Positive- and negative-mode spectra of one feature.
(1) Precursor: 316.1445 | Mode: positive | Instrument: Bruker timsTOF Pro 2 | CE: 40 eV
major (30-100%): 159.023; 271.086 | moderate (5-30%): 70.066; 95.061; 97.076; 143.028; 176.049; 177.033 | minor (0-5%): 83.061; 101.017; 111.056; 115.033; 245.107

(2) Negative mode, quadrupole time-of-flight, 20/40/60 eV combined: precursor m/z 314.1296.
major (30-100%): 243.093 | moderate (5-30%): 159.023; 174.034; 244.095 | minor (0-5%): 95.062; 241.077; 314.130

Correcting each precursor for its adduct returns 315.1372 from 316.1445 as [M+H]+, 315.1369 from 314.1296 as [M-H]-.
1. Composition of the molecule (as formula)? C12H21N5O3S
2. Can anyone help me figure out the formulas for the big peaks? from the [M+H]+ precursor, 271.086 C10H15N4O3S+, 176.049 C5H10N3O2S+, 159.023 C5H7N2O2S+, 97.076 C5H9N2+, 95.061 C5H7N2+
3. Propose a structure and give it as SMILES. CCNC(=O)N1CCC(NS(=O)(=O)c2cn(C)c(C)n2)C1
4. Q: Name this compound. 3-(1,2-dimethyl-1H-imidazole-4-sulfonamido)-N-ethylpyrrolidine-1-carboxamide
